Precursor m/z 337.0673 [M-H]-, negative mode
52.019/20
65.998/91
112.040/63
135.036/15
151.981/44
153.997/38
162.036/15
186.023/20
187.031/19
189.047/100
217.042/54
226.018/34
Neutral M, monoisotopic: 338.0737
Formulas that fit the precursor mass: C7H17ClF2N6O3S (+1.9 ppm), C15H15FN2O4S (+2.7 ppm), C18H12ClFN4 (+3.3 ppm), C12H14ClF3N4O2 (-3.4 ppm), C13H12F2N6OS (-4.6 ppm); 55 CHNOPSFCl formulas within 5 ppm
Composition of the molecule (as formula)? C15H15FN2O4S
Main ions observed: 226.018 C9H8NO4S-, 217.042 C11H6FN2O2-, 189.047 C10H6FN2O-, 186.023 C7H8NO3S-, 153.997 C6H4NO2S-, 151.981 C6H2NO2S-, 112.040 C5H6NO2-, 65.998 C3NO-
Write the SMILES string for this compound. CCOC(=O)C=C1SCC(=O)N1CC(=O)Nc1cccc(F)c1
MS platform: Orbitrap ID-X, MSn scans merged into one pseudo-MS2
Energy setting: merged NCE 20/30/40/60
